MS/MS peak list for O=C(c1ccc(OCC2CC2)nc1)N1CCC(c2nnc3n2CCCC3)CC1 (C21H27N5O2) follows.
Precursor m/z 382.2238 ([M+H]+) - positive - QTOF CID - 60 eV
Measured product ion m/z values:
122.024	100	C6H4NO2+
207.162	50	C11H19N4+
94.030	27	C5H4NO+
124.088	12	C6H10N3+
190.135	11	C11H16N3+
205.146	5	C11H17N4+
148.088	3	C8H10N3+
82.066	3	C5H8N+
CCS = 201.7
